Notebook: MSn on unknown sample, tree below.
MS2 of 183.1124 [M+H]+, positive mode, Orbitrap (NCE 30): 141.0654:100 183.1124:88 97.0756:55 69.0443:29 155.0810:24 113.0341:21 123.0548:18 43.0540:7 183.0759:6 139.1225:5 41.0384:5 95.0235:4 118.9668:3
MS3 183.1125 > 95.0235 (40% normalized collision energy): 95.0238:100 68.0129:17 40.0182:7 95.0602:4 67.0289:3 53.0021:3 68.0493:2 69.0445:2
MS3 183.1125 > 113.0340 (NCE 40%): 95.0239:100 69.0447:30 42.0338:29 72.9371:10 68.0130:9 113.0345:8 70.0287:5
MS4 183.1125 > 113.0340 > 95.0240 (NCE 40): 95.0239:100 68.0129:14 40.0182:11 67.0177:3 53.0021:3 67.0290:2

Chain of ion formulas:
C9H15N2O2+ -(C5H12O)-> C4H3N2O+
C9H15N2O2+ -(C5H10)-> C4H5N2O2+ -(H2O)-> C4H3N2O+
- Neutral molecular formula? C9H14N2O2
- Structure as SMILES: CCn1cc(C(=O)O)c(C(C)C)n1
